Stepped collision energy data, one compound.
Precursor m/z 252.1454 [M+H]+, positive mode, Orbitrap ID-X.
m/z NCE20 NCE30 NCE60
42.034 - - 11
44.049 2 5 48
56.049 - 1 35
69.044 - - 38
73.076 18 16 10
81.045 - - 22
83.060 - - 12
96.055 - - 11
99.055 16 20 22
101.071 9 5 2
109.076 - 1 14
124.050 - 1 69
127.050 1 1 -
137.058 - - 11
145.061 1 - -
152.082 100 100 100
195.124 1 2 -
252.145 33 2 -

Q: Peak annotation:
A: 152.082 C7H10N3O+; 137.058 C6H7N3O+; 124.050 C5H6N3O+; 109.076 C6H9N2+; 99.055 C4H7N2O+; 96.055 C4H6N3+; 83.060 C4H7N2+; 81.045 C4H5N2+
Q: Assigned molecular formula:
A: C11H17N5O2
Q: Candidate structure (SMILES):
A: CCc1nn(C)cc1NC(=O)N1CCNC(=O)C1
